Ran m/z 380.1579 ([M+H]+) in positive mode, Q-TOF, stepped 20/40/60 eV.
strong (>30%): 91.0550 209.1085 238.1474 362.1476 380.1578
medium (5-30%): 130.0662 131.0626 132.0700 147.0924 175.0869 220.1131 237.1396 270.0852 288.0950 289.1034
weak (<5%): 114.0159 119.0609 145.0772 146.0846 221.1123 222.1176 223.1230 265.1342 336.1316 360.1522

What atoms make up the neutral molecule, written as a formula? C22H19F2N3O. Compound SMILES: c1(C(=O)N2CCCN(Cc3ccccc3)c3ccccc32)ncc(F)cc1F. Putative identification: 1-benzyl-5-(3,5-difluoropyridine-2-carbonyl)-2,3,4,5-tetrahydro-1H-1,5-benzodiazepine.
